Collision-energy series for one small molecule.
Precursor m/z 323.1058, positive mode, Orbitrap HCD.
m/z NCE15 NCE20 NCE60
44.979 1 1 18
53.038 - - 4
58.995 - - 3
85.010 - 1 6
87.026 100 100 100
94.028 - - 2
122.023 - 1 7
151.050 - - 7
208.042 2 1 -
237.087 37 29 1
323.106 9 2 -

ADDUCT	[M+H]+
FRAGMENTS	237.087 C11H13N2O4+, 87.026 C4H7S+, 44.979 CHS+
FORMULA	C15H18N2O4S
SMILES	COC(=O)C1CN(C(=O)c2ccnc(OC3CCSC3)c2)C1
